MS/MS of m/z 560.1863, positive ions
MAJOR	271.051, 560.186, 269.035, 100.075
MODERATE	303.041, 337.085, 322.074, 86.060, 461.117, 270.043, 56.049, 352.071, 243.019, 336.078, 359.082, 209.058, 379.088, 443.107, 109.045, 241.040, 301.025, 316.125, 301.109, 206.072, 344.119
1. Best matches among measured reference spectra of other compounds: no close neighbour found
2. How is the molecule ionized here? [M+H]+
3. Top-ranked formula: C30H27ClFN5O3
4. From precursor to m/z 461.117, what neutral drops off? C5H9NO
5. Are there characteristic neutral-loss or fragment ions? 109.045 = fluorobenzyl
6. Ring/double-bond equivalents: 19
7. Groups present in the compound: secondary amine; aniline nitrogen; benzene ring; morpholine; pyrimidine; aryl fluoride; aryl chloride
8. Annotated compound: Epertinib
9. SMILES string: CC#CC(=NOCC1COCCN1)c1ccc2ncnc(Nc3ccc(OCc4cccc(F)c4)c(Cl)c3)c2c1
10. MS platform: Orbitrap ID-X, MSn scans merged into one pseudo-MS2
11. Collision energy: stepped or merged NCE 20/30/40/60
